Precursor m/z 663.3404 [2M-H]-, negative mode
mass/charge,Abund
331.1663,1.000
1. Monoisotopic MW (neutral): 332.1736
2. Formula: C18H24N2O4
3. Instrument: Bruker timsTOF Pro 2
4. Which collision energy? 20 eV
5. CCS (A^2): 255.2
